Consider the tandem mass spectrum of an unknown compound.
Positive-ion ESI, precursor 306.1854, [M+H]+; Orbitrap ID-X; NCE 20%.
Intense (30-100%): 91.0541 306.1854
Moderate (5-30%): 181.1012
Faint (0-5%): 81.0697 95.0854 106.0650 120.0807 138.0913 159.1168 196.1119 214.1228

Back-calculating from [M+H]+, 306.1854 - 1.0073 yields a neutral mass of 305.1781 Da.
Considering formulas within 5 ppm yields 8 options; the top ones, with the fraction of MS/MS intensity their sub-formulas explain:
C21H23NO +0.5 ppm, 100%
C11H21F2N7O +1.8 ppm, 100%
C13H27N3O3S +2.7 ppm, 11%
C18H24FNO2 -3.2 ppm, 82%
C16H23F4N +4.8 ppm, 74%
Parsimony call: C21H23NO (+0.5 ppm, RDBE 11) beats C11H21F2N7O, which covers the fragments equally but needs more heteroatom kinds.
Identify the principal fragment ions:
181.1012 C14H13+, loss of C7H11NO
91.0541 C7H7+, loss of C14H17NO; benzyl/tropylium
Identified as O=C(C1CC=CCC1)N(Cc1ccccc1)Cc1ccccc1 (molecular formula C21H23NO).
Heads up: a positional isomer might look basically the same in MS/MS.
